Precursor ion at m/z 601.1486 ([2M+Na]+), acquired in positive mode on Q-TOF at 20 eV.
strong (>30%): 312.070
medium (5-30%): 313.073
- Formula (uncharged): C12H19NO3S2
- Molecular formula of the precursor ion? C24H38N2NaO6S4+
- Identify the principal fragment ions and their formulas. 312.070 C12H19NNaO3S2+
